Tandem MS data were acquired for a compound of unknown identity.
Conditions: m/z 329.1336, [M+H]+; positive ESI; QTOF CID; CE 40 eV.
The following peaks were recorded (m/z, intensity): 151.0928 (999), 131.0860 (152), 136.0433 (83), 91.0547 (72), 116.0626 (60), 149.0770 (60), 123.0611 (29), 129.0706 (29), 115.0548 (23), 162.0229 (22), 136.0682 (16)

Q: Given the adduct [M+H]+, what is the neutral mass? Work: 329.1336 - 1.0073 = 328.1263 Da.
Formula: C15H21FN2O3S, +1.9 ppm, RDBE 6 (one of 59 candidates at 10 ppm).
Diagnostic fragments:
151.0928 C10H12F+, loss of C5H10N2O3S
136.0433 C4H10NO2S+, loss of C11H12FNO
131.0860 C10H11+, loss of C5H11FN2O3S
116.0626 C9H8+, loss of C6H14FN2O3S
91.0547 C7H7+, loss of C8H15FN2O3S; benzyl/tropylium
Substructure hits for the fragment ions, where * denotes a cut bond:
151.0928 *C(C)c1cc(C)c(F)c(C)c1
136.0433 *N1CCS(=O)(=O)CC1
131.0860 *c1c(C)cc(C(*)C)cc1C
What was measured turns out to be Cc1cc(C(C)NC(=O)N2CCS(=O)(=O)CC2)cc(C)c1F, i.e. C15H21FN2O3S.
